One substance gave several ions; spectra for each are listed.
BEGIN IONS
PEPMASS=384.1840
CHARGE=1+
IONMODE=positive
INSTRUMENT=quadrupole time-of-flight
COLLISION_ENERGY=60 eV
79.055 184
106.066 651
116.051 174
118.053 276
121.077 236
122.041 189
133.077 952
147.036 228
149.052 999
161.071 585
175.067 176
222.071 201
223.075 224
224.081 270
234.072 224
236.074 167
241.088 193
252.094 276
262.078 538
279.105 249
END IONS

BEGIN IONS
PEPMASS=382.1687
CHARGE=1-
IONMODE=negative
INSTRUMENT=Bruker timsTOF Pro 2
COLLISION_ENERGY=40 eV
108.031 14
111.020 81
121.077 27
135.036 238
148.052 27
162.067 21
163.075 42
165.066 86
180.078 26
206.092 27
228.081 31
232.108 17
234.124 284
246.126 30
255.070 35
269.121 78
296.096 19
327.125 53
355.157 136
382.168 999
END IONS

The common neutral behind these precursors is 383.1767 from 384.1840 as [M+H]+, 383.1760 from 382.1687 as [M-H]-.
FORMULA: C20H22FN5O2
FRAGMENTS: from the [M+H]+ precursor, 279.105 C16H12FN4+, 252.094 C15H11FN3+, 161.071 C9H9N2O+, 149.052 C8H6FN2+, 106.066 C7H8N+
SMILES: N#Cc1c(F)cccc1N1CCCC(c2n[nH]cc2C(=O)N2CCOCC2)C1
